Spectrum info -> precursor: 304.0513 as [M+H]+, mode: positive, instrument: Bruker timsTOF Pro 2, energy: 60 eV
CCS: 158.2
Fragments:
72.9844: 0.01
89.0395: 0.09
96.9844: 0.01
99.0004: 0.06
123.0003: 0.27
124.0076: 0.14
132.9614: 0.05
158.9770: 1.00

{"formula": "C13H15Cl2NO3", "smiles": "OC1(C(=O)O)CCCN(Cc2c(Cl)cccc2Cl)C1"}
